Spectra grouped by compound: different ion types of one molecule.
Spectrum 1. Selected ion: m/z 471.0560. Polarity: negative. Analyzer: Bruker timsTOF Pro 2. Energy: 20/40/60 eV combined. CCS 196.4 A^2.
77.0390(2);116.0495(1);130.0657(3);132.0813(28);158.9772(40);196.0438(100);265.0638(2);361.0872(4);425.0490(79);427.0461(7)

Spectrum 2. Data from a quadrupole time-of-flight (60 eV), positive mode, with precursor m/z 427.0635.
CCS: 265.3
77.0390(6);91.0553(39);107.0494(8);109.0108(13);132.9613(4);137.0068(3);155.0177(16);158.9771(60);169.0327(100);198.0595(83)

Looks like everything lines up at 426.0578 from 471.0560 as [M+HCOO]-; 426.0562 from 427.0635 as [M+H]+ neutral.
MolecularFormula:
C19H20Cl2N2O3S
What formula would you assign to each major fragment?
from the [M+H]+ precursor, 198.0595 C9H12NO2S+; 169.0327 C8H9O2S+; 155.0177 C7H7O2S+; 109.0108 C6H5S+; 91.0553 C7H7+
What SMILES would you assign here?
c1cccc2c1CN(C(=O)NC(C)Cc1c(Cl)cccc1Cl)CCS2(=O)=O
